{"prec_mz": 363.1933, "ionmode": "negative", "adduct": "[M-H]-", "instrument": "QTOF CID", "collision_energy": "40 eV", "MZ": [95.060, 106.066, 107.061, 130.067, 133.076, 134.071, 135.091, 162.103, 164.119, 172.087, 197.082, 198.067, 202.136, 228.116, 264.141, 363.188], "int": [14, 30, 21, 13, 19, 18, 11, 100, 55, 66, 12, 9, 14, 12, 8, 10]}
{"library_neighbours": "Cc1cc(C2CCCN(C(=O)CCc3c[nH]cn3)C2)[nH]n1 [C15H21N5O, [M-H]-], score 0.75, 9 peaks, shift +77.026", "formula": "C20H24N6O", "fragments": "172.087 C10H10N3-, 164.119 C9H14N3-, 162.103 C9H12N3-", "groups": "amide; benzene ring; piperidine; pyrazole", "smiles": "Cc1cccc(-n2nnc(C(=O)N3CCCC(c4cc(C)n[nH]4)C3)c2C)c1"}
